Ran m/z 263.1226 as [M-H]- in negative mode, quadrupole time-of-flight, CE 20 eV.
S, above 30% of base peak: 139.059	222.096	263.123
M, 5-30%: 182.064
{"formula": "C14H20N2OS", "name": "5-tert-butyl-N-(1-cyanobutan-2-yl)thiophene-2-carboxamide", "smiles": "CCC(CC#N)NC(=O)c1ccc(C(C)(C)C)s1"}
